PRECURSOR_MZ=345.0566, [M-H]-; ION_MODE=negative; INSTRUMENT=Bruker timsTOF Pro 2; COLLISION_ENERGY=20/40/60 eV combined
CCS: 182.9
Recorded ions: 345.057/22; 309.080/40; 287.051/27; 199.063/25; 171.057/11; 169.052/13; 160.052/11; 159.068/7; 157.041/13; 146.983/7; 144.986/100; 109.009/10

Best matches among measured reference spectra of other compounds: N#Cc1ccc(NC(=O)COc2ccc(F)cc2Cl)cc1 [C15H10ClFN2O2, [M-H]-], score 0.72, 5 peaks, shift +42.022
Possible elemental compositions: C13H12F6O4 (-0.3 ppm), C16H12ClFN4O2 (+1.7 ppm), C8H16ClFN6O4S (+3.6 ppm), C13H18ClF3O3S (+6.2 ppm); 120 CHNOPSFCl formulas within 10 ppm
Anyone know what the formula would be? C16H12ClFN4O2
What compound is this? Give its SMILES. O=C(COc1ccc(F)cc1Cl)Nc1ccc(-c2nnc[nH]2)cc1
